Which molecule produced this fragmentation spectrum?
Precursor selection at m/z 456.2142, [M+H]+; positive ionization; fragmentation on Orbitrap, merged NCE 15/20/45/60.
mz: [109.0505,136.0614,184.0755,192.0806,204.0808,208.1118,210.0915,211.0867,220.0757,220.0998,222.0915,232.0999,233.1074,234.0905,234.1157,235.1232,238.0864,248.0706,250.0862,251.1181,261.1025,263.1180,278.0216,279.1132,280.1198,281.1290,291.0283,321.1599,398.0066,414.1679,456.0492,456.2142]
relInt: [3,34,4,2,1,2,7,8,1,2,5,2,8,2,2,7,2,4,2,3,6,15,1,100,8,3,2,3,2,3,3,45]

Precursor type [M+H]+; M(neutral) = 456.2142 - 1.0073 = 455.2069 Da.
Mass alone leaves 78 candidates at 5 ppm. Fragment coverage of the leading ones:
C25H25N7O2 -0.1 ppm, 98%
C22H29ClF3N5 +1.2 ppm, 90%
C19H31Cl2N9 -2.2 ppm, 87%
C15H31FN7O6P +2.6 ppm, 88%
C22H26FN7O3 -2.6 ppm, 98%
Tied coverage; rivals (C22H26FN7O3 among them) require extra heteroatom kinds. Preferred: C25H25N7O2, -0.1 ppm, RDBE 17.
Candidate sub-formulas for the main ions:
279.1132 C17H15N2O2+, loss of C8H11N5
263.1180 C17H15N2O+, loss of C8H11N5O
261.1025 C17H13N2O+, loss of C8H13N5O
235.1232 C16H15N2+, loss of C9H11N5O2
233.1074 C16H13N2+, loss of C9H13N5O2
210.0915 C14H12NO+, loss of C11H14N6O
136.0614 C5H6N5+, loss of C20H20N2O2
Which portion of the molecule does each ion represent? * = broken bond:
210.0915 *c1cccc2cc(C(*)C)n(C(C)C)c(=O)c12
136.0614 *Nc1ncnc(N)c1C#N
Output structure C(#N)c1c(N)ncnc1NC(C)c1cc2cccc(-c3ccc(=O)n(C)c3)c2c(=O)n1C(C)C, formula C25H25N7O2.
